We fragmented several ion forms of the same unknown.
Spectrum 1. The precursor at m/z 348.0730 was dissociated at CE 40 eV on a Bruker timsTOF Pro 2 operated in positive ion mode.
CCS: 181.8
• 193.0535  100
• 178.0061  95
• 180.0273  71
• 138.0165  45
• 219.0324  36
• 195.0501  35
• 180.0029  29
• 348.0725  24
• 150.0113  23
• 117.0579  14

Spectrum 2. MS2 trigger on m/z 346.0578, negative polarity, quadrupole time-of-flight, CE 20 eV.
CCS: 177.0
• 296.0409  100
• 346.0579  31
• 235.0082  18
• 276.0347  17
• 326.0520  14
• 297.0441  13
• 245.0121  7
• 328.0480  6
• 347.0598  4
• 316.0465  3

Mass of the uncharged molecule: 347.0657 from 348.0730 as [M+H]+, 347.0651 from 346.0578 as [M-H]-.
Q: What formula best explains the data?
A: C14H13ClF3N3O2
Q: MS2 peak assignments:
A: from the [M-H]- precursor, 326.0520 C14H11ClF2N3O2-, 296.0409 C13H9ClF2N3O-, 276.0347 C13H8ClFN3O-, 245.0121 C12H6ClN2O2-
Q: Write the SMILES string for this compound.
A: Cc1nn(-c2ccc(Cl)cc2)cc1C(=O)NC(CO)C(F)(F)F
